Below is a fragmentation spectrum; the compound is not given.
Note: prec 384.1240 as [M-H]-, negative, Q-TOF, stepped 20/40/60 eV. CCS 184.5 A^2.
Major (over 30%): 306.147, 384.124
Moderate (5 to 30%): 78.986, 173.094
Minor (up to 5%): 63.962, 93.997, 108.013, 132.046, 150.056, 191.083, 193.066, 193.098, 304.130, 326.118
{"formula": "C16H23N3O6S", "smiles": "CS(=O)(=O)N(CC(=O)O)CC1CN(C(=O)CCc2ccncc2)CCO1"}
